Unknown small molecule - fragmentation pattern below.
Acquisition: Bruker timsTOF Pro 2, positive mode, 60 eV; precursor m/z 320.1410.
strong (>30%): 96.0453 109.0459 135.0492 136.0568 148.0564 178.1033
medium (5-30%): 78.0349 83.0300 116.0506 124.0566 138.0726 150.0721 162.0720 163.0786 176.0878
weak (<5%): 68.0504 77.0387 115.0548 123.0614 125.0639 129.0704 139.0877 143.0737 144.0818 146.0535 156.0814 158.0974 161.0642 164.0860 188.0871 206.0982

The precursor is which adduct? [M+H]+. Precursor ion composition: C16H19FN3O3+. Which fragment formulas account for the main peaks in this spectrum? 178.1033 C11H13FN+, 176.0878 C11H11FN+, 162.0720 C10H9FN+, 150.0721 C9H9FN+, 148.0564 C9H7FN+, 136.0568 C8H7FN+, 135.0492 C8H6FN+, 109.0459 C7H6F+. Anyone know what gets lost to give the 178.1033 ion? C5H6N2O3. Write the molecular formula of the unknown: C16H18FN3O3. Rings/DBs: 9. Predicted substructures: lactam; imide; urea; benzene ring; aryl fluoride. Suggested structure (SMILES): Cc1cc(F)ccc1N1CCCC(N2C(=O)CN(C)C2=O)C1=O. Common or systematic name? 3-[1-(4-fluoro-2-methylphenyl)-2-oxopiperidin-3-yl]-1-methylimidazolidine-2,4-dione.
